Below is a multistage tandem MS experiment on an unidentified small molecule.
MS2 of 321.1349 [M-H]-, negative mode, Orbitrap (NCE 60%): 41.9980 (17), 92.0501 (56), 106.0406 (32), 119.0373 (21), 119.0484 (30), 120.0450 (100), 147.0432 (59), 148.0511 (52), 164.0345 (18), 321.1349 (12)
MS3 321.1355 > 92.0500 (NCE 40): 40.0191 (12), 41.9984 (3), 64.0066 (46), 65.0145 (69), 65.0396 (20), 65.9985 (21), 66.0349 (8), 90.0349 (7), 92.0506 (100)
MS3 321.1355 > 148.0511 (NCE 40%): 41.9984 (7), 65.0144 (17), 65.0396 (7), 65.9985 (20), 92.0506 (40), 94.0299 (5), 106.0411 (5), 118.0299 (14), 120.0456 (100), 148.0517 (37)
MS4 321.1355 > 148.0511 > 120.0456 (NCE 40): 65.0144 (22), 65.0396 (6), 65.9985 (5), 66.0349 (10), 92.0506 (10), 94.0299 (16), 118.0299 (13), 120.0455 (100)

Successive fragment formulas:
C18H17N4O2- -(C11H11NO)-> C7H6N3O- -(N2)-> C7H6NO-
Formula: C18H18N4O2
Smiles: Cc1cc2[nH]c(=O)c(C(=O)N3CCC(c4ccccc4)C3)cn2n1
